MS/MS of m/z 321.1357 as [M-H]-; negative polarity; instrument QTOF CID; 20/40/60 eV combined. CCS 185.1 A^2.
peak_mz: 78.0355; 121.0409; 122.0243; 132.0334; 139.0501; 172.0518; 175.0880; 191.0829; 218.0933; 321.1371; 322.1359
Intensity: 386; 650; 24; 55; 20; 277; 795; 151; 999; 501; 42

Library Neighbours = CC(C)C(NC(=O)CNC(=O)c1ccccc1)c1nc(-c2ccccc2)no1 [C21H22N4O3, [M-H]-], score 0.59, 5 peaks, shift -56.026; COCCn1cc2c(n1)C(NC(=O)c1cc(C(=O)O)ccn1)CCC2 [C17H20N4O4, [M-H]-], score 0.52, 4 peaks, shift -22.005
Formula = C18H18N4O2
Rdbe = 12
Smiles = CC(C)C(NC(=O)c1ccncc1)c1nc(-c2ccccc2)no1
